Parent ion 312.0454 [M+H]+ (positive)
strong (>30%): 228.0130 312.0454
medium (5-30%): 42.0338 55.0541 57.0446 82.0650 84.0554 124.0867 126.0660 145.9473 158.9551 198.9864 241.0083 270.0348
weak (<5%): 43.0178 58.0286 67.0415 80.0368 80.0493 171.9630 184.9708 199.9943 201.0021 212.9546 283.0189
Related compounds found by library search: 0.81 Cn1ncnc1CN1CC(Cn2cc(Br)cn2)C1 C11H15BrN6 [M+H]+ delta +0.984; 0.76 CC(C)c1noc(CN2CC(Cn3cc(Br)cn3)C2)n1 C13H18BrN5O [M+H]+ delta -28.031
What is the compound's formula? C11H14BrN5O
List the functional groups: tertiary amine; pyrazole; aryl bromide
What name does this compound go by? 3-({3-[(4-bromo-1H-pyrazol-1-yl)methyl]azetidin-1-yl}methyl)-5-methyl-1,2,4-oxadiazole
Compound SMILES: Cc1nc(CN2CC(Cn3cc(Br)cn3)C2)no1
MS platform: Orbitrap ID-X, MSn scans merged into one pseudo-MS2
Energy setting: stepped or merged NCE 20/30/40/60
